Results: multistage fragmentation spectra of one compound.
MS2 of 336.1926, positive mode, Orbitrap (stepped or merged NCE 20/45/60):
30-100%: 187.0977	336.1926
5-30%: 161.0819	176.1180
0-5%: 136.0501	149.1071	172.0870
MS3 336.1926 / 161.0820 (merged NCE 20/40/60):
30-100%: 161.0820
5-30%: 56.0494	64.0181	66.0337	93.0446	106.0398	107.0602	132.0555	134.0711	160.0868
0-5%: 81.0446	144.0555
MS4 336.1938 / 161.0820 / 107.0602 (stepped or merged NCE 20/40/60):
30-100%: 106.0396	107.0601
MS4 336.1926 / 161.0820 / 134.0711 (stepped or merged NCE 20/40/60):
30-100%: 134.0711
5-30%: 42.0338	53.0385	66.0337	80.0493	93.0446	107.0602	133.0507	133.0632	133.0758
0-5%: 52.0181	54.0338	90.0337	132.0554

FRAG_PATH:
C18H22N7+, minus C10H13N3 gives C8H9N4+, minus C2H2N2 gives C6H7N2+
C18H22N7+, minus C10H13N3 gives C8H9N4+, minus CHN gives C7H8N3+
What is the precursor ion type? [M+H]+
Formula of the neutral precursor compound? C18H21N7
Please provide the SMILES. Cc1nc(C2CC2)cc(N2CCN(c3nccn4nccc34)CC2)n1
